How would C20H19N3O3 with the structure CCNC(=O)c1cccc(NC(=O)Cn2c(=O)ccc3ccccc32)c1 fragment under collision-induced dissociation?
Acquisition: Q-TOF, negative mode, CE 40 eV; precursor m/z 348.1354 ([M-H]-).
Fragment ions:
Peak,Peak m/z,I
1,92.052,0.10
2,116.051,0.07
3,118.030,0.90
4,128.051,0.15
5,130.065,0.03
6,144.045,1.00
7,158.062,0.22
8,163.088,0.41
9,184.040,0.11
10,189.067,0.34
